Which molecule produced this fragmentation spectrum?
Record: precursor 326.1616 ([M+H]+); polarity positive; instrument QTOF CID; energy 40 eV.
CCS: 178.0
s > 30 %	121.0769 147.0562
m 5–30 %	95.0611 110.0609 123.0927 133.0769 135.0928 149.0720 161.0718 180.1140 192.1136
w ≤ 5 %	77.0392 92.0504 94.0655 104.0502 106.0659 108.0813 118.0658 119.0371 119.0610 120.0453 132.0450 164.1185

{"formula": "C17H19N5O2", "smiles": "CN1C(=O)CC(CNc2nc3ccccc3o2)C1c1cnn(C)c1"}
